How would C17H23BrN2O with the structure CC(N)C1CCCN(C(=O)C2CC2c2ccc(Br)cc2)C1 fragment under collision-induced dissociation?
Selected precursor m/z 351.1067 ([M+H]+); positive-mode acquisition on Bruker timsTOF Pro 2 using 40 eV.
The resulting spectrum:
<5%: 222.975 334.081
5-30%: 112.113 116.063
>30%: 144.058
